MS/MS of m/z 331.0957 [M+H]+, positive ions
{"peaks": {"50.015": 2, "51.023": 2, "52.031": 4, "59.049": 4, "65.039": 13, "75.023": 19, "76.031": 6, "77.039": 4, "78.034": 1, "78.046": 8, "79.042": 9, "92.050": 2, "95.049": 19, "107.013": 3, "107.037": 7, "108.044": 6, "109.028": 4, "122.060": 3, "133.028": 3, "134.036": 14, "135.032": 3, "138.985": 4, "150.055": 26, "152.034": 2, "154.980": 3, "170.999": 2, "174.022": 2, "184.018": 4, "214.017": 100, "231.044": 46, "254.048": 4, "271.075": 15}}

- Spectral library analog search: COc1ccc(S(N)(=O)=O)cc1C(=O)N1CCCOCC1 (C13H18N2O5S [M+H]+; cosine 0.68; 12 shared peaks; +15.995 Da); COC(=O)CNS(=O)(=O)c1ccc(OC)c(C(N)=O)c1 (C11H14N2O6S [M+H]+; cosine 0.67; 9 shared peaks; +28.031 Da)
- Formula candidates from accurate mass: C13H18N2O6S (-0.4 ppm), C12H20ClFO7 (+0.8 ppm), C7H16F5N4O3P (+1.2 ppm), C13H19Cl2F3N2 (+2.1 ppm), C14H19FN2O2S2 (+3.7 ppm); 41 CHNOPSFCl formulas within 5 ppm
- Composition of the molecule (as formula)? C13H18N2O6S
- Any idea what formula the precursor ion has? C13H19N2O6S+
- Which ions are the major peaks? 231.044 C8H11N2O4S+, 214.017 C8H8NO4S+, 150.055 C8H8NO2+
- Double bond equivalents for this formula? 6
- In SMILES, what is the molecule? COc1ccc(S(=O)(=O)NC(C)(C)CC(=O)O)cc1C(N)=O
- MS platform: Orbitrap ID-X, MSn scans merged into one pseudo-MS2
- Collision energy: NCE 15/20/40/60 merged
